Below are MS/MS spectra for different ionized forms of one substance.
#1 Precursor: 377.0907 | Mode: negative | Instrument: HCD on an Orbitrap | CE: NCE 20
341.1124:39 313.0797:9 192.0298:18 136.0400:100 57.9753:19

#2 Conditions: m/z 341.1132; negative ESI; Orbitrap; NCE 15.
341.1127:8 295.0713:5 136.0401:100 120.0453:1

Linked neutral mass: 342.1213 from 377.0907 as [M+Cl]-; 342.1205 from 341.1132 as [M-H]-
Based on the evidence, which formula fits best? C18H18N2O5. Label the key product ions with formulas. from the [M-H]- precursor, 295.0713 C16H11N2O4-; 136.0401 C7H6NO2-. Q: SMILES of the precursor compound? CCOC(=O)C(Cc1ccc([N+](=O)[O-])cc1)NC(=O)c1ccccc1.
